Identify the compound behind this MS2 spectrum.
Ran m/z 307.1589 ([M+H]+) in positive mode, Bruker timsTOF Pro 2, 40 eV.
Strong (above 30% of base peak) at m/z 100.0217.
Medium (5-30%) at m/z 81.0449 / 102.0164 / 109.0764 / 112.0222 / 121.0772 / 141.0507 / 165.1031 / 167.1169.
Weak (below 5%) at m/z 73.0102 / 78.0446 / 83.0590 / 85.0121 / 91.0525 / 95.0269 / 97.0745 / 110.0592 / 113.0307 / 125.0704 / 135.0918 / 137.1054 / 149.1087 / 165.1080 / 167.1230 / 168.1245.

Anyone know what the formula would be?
C15H22N4OS
Count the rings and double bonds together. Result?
7
Suggested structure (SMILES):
n1cc(C2OCCC2CNCc2scnc2C)cn1CC
What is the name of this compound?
{[2-(1-ethyl-1H-pyrazol-4-yl)oxolan-3-yl]methyl}[(4-methyl-1,3-thiazol-5-yl)methyl]amine
